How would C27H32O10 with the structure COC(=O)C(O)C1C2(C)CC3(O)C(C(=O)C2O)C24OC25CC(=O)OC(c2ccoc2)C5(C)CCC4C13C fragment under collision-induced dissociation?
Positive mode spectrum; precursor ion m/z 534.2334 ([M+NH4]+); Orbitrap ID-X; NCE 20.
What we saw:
strong (>30%): 517.2071 [C27H33O10+] 499.1963 [C27H31O9+] 481.1857 [C27H29O8+] 439.1762 [C25H27O7+]
medium (5-30%): 471.2031 [C26H31O8+] 467.1723 [C26H27O8+] 463.1754 [C27H27O7+] 457.1865 [C25H29O8+] 453.1899 [C26H29O7+] 449.1601 [C26H25O7+] 435.1810 [C26H27O6+] 431.1523 421.1668 [C25H25O6+] 405.1572 403.1565 [C25H23O5+] 375.1553 125.0593 [C7H9O2+] 121.0645 [C8H9O+] 95.0487 [C6H7O+]
